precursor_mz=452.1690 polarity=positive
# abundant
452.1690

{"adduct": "[M+H]+", "candidate_formulas": "C24H20F3N5O (-0.6 ppm), C13H32Cl2N7O4P (-2.9 ppm), C12H23F5N9O2P (-3.4 ppm); 102 CHNOPSFCl formulas within 5 ppm", "formula": "C24H20F3N5O", "rdbe": "16", "instrument": "Orbitrap ID-X", "collision_energy": "NCE 20"}
